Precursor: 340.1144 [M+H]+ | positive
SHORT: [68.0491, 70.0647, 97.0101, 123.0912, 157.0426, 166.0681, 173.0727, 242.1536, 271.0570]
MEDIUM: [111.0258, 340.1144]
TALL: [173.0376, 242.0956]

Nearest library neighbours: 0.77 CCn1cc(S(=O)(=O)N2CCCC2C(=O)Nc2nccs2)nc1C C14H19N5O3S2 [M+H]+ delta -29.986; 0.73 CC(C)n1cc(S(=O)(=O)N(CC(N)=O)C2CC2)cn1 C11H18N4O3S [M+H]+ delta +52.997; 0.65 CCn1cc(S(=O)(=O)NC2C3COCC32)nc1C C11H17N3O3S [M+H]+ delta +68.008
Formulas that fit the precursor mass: C15H21N3O2S2 (-1.2 ppm), C12H19F2N3O4S (+2.0 ppm), C13H12F3N7O (+4.7 ppm); 35 CHNOPSFCl formulas within 5 ppm
What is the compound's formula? C15H21N3O2S2
Assigned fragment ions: 242.0956 C10H16N3O2S+; 173.0376 C6H9N2O2S+; 166.0681 C9H12NS+; 111.0258 C6H7S+
In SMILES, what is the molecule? Cc1nn(C)c(C)c1S(=O)(=O)N(CCc1cccs1)C1CC1
Instrument: Orbitrap ID-X
CE: 20% (normalized)
